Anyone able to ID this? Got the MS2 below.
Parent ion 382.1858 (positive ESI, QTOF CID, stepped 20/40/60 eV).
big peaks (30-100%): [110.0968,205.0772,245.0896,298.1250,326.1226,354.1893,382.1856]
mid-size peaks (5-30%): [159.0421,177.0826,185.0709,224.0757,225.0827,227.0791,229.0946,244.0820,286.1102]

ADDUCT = [M+H]+
FORMULA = C18H22F3N5O
GROUPS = lactam; tertiary amine; benzene ring; piperazine; trifluoromethyl
SMILES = CC(C)(C)n1cc(CN2CCNC(=O)C2c2ccccc2C(F)(F)F)nn1
NAME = 4-[(1-tert-butyl-1H-1,2,3-triazol-4-yl)methyl]-3-[2-(trifluoromethyl)phenyl]piperazin-2-one
